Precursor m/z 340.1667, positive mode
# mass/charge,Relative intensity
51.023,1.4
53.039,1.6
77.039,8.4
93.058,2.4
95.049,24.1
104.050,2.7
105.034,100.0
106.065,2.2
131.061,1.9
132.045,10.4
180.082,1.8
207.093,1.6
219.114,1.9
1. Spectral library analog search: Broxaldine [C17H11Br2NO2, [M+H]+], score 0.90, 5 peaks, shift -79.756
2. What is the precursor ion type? [M+H]+
3. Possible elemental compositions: C12H27ClN5O2P (+1.0 ppm), C16H28ClF2NS (-1.4 ppm), C19H21N3O3 (+3.3 ppm); 22 CHNOPSFCl formulas within 5 ppm
4. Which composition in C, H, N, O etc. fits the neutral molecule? C19H21N3O3
5. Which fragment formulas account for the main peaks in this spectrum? 132.045 C8H6NO+, 105.034 C7H5O+, 77.039 C6H5+
6. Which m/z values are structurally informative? 105.034 = benzoyl; 77.039 = phenyl
7. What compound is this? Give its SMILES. O=C(NC(Cc1cccnc1)C(=O)NC1CCOC1)c1ccccc1
8. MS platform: Orbitrap ID-X
9. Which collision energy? 60% (normalized)
